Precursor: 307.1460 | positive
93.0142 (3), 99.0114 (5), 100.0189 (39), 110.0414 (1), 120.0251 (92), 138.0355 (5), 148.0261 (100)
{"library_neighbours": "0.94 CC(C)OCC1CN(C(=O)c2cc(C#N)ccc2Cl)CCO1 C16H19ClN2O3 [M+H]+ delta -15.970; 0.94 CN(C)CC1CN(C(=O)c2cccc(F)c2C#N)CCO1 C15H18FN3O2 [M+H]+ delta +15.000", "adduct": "[M+H]+", "formula": "C16H19FN2O3", "precursor_ion": "C16H20FN2O3+", "fragments": "120.0251 C7H3FN+", "smiles": "COCCN(C(=O)c1ccc(F)c(C#N)c1)C1CCOC1C", "instrument": "Bruker timsTOF Pro 2", "collision_energy": "60 eV", "ccs": "170.8"}
